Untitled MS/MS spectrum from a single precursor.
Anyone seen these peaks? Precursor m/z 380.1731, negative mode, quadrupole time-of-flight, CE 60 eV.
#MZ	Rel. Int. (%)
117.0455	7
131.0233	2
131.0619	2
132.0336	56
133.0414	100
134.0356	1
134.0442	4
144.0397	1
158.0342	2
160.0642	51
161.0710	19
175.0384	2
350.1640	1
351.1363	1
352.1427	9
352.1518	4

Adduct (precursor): [M-H]-. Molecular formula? C20H23N5O3. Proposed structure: CCn1c(=O)[nH]c2ccc(C(=O)NCc3cccc(N4CCOCC4)n3)cc21.
